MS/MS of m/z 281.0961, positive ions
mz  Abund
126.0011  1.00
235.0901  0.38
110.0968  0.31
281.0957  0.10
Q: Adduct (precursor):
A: [M+H]+
Q: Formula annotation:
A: C13H16N2O3S
Q: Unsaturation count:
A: 7
Q: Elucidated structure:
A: c1snc(C)c1C(=O)N1CC2CCCC2C1C(=O)O
Q: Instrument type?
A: Bruker timsTOF Pro 2
Q: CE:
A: 20 eV
Q: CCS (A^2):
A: 160.5
